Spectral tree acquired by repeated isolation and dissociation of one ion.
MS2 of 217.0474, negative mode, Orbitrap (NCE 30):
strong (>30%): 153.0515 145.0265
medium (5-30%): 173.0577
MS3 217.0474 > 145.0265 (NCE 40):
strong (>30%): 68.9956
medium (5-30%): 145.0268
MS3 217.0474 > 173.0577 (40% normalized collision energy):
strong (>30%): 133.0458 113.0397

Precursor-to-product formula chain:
C10H8F3O2- -(C3H4O2)-> C7H4F3-
C10H8F3O2- -(CO2)-> C9H8F3-
Question: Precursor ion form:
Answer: [M-H]-
Question: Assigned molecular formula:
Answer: C10H9F3O2
Question: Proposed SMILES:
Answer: CC(C(=O)O)c1ccc(C(F)(F)F)cc1
